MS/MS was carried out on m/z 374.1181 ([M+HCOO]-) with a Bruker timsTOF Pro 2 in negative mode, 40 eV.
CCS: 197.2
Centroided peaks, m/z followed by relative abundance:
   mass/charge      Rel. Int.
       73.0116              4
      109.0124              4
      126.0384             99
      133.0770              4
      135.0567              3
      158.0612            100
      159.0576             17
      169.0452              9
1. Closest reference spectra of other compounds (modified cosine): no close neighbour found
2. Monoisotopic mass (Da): 329.1198
3. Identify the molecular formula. C17H19N3O2S
4. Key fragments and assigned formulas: 169.0452 C7H9N2OS-; 159.0576 C9H7N2O-; 158.0612 C10H8NO-; 126.0384 C6H8NS-; 109.0124 C6H5S-
5. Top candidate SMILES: Cc1ccc(CNC(=O)NC2CC(=O)N(c3ccccc3)C2)s1
